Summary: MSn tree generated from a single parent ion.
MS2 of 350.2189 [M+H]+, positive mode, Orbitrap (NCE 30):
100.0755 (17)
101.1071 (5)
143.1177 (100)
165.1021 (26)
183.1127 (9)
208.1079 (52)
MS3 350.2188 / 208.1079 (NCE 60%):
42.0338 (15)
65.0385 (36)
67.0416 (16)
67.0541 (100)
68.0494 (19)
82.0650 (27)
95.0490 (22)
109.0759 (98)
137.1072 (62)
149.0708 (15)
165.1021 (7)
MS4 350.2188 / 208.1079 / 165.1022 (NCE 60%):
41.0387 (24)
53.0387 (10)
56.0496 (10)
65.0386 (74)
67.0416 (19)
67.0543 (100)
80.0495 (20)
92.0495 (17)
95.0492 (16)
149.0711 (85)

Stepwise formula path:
C17H28N5O3+, minus C7H14N2O gives C10H14N3O2+, minus CHNO gives C9H13N2O+
{"formula": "C17H27N5O3", "smiles": "CCc1n[nH]c(=O)c(CNC(=O)N2CCCN(C(C)=O)CC2)c1CC"}
